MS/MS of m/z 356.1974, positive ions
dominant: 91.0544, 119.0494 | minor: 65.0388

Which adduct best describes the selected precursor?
[M+H]+
Best-fit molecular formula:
C20H25N3O3
Moieties:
amide, benzene ring, piperidine
Can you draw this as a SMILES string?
C1CC(c2nnc(C3CCCCN3C(=O)c3ccc(C)cc3)o2)CCO1
MS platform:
Bruker timsTOF Pro 2
CE:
60 eV
CCS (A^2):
191.9
